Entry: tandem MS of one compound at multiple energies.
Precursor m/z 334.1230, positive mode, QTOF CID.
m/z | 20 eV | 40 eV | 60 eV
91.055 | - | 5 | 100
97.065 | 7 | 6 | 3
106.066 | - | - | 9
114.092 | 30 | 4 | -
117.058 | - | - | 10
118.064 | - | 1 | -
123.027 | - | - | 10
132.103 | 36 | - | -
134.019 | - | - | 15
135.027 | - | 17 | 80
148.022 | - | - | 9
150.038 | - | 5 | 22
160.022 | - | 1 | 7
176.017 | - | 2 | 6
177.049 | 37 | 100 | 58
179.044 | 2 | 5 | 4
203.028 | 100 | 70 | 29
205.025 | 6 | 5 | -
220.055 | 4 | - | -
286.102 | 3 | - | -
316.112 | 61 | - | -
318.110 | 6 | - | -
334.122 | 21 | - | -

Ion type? [M+H]+. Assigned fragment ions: 316.112 C16H18N3O2S+; 203.028 C10H7N2OS+; 177.049 C9H9N2S+; 132.103 C6H14NO2+; 114.092 C6H12NO+. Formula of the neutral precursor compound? C16H19N3O3S. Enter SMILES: C1CC(O)(CNC(=O)Nc2ncc(-c3ccccc3)s2)CCO1.
